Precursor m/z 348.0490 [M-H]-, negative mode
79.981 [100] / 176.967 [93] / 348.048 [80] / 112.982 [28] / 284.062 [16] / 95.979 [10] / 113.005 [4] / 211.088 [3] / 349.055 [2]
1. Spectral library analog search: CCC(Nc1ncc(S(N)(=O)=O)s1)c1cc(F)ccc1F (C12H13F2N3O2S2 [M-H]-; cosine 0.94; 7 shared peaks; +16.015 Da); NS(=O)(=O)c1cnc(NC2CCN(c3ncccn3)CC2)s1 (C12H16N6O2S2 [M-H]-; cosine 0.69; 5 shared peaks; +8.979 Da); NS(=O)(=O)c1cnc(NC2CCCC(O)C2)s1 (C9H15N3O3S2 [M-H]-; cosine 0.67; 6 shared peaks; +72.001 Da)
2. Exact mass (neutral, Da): 349.0555
3. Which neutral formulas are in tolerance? C11H12FN3O9 (+1.5 ppm), C13H9F2N7OS (+1.6 ppm), C15H15N3O3S2 (+2.3 ppm); 106 CHNOPSFCl formulas within 10 ppm
4. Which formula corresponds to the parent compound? C15H15N3O3S2
5. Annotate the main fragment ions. 95.979 C3N2S-; 79.981 H2NO2S-
6. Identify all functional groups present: methoxy; sulfonamide; benzene ring; thiazole
7. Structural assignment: COc1ccc2ccccc2c1CNc1ncc(S(N)(=O)=O)s1
8. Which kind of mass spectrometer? Bruker timsTOF Pro 2
9. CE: stepped 20/40/60 eV
10. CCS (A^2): 181.7
